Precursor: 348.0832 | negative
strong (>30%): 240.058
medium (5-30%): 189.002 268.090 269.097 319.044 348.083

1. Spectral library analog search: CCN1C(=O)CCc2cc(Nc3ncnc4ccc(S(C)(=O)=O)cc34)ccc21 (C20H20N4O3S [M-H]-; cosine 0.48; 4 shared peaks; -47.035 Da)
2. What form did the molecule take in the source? [M-H]-
3. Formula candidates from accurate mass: C9H22ClFN5O2PS (+0.1 ppm), C16H16FN3O3S (+2.4 ppm), C8H21ClFN7OS2 (-4.8 ppm); 48 CHNOPSFCl formulas within 5 ppm
4. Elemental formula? C16H16FN3O3S
5. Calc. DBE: 10
6. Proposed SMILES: c1cc(NS(=O)(=O)c2ccc(OC)c(F)c2)cc2ncn(CC)c12
7. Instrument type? Orbitrap ID-X
8. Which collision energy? NCE 45%
